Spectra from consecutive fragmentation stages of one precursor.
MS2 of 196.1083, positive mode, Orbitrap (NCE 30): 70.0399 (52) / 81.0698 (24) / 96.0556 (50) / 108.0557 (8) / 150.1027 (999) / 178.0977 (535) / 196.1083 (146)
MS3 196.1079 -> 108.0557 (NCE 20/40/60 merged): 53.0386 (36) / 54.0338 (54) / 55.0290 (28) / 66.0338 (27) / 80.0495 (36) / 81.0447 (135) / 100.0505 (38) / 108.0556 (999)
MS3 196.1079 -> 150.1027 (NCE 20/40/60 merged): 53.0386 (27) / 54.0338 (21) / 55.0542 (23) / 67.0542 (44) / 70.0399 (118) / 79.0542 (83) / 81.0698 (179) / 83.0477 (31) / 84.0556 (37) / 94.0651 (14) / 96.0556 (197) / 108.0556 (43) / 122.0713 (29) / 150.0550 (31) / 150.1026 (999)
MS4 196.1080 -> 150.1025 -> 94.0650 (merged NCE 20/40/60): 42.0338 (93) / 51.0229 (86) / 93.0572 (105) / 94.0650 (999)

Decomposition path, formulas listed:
C9H14N3O2+ -(C4H8O2)-> C5H6N3+
C9H14N3O2+ -(CH2O2)-> C8H12N3+ -(C2H4N2)-> C6H8N+
Question: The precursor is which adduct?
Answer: [M+H]+
Question: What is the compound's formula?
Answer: C9H13N3O2
Question: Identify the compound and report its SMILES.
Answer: O=C(O)C1CCC(c2ncn[nH]2)CC1
